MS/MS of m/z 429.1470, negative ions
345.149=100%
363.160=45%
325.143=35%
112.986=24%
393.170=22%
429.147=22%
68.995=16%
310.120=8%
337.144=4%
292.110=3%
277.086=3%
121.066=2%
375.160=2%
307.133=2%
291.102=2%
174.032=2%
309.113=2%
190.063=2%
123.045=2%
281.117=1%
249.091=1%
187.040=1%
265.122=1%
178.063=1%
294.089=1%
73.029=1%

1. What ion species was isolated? [M+Cl]-
2. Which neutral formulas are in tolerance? C15H31ClF3N2O2P (+3.1 ppm), C13H28ClN8O2P (+3.7 ppm), C21H27FO6 (-4.0 ppm); 51 CHNOPSFCl formulas within 5 ppm
3. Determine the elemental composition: C21H27FO6
4. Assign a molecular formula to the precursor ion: C21H27ClFO6-
5. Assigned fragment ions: 393.170 C21H26FO6-, 363.160 C20H24FO5-, 325.143 C20H21O4-
6. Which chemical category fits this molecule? Hydroxysteroids
7. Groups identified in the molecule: ketone, alcohol, steroid-type tetracycle
8. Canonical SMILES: CC12C=CC(=O)C=C1CCC1C3CC(O)C(O)(C(=O)CO)C3(C)CC(O)C12F
9. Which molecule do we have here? triamcinolone
10. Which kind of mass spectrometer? Orbitrap ID-X
11. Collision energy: NCE 20/30/60 merged
